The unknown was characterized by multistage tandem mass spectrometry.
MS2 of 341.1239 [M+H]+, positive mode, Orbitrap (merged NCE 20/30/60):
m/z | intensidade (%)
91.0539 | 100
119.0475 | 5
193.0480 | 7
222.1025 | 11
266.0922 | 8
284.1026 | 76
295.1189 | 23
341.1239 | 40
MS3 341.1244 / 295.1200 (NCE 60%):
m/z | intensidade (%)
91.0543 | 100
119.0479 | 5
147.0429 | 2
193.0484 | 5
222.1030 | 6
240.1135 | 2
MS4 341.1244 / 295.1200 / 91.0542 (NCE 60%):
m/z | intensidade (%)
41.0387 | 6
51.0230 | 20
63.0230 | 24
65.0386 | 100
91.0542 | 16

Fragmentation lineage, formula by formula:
C17H17N4O4+, minus CH2O2 gives C16H15N4O2+, minus C9H8N4O2 gives C7H7+
{"formula": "C17H16N4O4", "smiles": "O=C(O)CNC(=O)c1c(=O)cc(CCc2ccccc2)n2[nH]cnc12", "name": "Enarodustat"}
